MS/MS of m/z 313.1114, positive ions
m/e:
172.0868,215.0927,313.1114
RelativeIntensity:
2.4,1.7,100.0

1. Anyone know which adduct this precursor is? [M+H]+
2. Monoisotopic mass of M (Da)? 312.1045
3. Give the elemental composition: C16H16N4OS
4. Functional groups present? amide; pyridine; thiophene; pyrazole
5. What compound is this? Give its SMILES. Cn1cc(-c2cncc(CNC(=O)Cc3ccsc3)c2)cn1
6. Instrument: Orbitrap ID-X
7. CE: NCE 20%
